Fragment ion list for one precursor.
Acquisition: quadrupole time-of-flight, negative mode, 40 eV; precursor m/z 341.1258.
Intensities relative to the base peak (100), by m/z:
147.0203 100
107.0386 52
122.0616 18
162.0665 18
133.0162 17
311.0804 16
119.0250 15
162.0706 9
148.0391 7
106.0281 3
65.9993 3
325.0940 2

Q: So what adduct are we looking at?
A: [M-H]-
Q: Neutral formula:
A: C17H18N4O4
Q: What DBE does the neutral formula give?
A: 11
Q: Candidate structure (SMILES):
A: COc1cc(CNc2nc(-c3ccc(OC)c(OC)c3)no2)ccn1
